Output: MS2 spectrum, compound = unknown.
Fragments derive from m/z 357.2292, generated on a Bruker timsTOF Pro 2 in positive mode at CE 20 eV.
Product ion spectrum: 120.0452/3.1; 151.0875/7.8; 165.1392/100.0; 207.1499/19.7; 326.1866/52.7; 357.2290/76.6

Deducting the [M+H]+ adduct from the precursor gives 357.2292 - 1.0073 = 356.2219 Da.
formula_candidates=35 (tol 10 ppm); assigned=C20H28N4O2; error=+2.0 ppm; rdbe=9
Main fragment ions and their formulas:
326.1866 C19H24N3O2+, loss of methylamine (CH5N)
207.1499 C12H19N2O+, loss of C8H10N2O
165.1392 C10H17N2+, loss of C10H12N2O2
151.0875 C8H11N2O+, loss of C12H18N2O
120.0452 C7H6NO+, loss of C13H23N3O
Which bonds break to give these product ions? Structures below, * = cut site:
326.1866 *C(=O)c1ccccc1NC(=O)CCc1c(C)nn(CC(C)C)c1C
207.1499 *C(=O)CCc1c(C)nn(CC(C)C)c1C
165.1392 *Cc1c(C)nn(CC(C)C)c1C
151.0875 *Nc1ccccc1C(=O)NC
Identified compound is 2-{3-[3,5-dimethyl-1-(2-methylpropyl)-1H-pyrazol-4-yl]propanamido}-N-methylbenzamide; C20H28N4O2; CNC(=O)c1ccccc1NC(=O)CCc1c(C)nn(CC(C)C)c1C
